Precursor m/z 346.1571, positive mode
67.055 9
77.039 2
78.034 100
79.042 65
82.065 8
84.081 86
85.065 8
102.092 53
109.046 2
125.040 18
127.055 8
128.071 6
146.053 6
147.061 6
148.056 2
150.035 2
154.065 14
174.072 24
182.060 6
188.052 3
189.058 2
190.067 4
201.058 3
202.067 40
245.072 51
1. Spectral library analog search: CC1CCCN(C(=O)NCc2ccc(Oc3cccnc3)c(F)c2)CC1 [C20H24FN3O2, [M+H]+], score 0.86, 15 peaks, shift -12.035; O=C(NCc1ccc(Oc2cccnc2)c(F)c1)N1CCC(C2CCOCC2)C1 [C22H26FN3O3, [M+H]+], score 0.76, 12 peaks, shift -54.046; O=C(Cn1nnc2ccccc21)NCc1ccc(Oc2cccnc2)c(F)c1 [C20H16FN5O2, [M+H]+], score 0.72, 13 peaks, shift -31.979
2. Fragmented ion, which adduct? [M+H]+
3. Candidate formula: C18H20FN3O3
4. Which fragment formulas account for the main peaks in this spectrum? 245.072 C13H10FN2O2+, 202.067 C12H9FNO+, 174.072 C11H9FN+, 125.040 C7H6FO+, 102.092 C5H12NO+, 84.081 C5H10N+, 79.042 C5H5N+, 78.034 C5H4N+
5. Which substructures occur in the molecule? alcohol; urea; benzene ring; pyridine; pyrrolidine; aryl fluoride
6. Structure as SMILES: O=C(NCc1ccc(Oc2cccnc2)c(F)c1)N1CCCC1CO
7. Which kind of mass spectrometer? Bruker timsTOF Pro 2
8. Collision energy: 60 eV
9. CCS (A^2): 172.6
